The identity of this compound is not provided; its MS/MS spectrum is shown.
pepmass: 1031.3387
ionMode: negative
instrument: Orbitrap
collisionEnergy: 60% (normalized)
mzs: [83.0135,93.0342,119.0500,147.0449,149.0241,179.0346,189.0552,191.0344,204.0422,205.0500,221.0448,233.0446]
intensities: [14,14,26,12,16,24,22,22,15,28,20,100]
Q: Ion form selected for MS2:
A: [M-H]-
Q: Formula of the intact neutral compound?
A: C49H60O24
Q: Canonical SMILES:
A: Oc1ccc(CCC(=O)c2c(OC3OC(CO)C(O)C3O)cc(O)c(C3OC(C)C(OC4OC(C)C(OC5OC(C)C(OC(C)=O)C(O)C5O)C(OC(=O)C=Cc5ccc(O)cc5)C4O)C(O)C3O)c2O)cc1
